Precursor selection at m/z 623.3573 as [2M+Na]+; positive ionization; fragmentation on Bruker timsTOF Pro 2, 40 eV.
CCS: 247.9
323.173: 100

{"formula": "C18H24N2O2", "precursor_ion": "C36H48N4NaO4+", "rdbe": "8"}
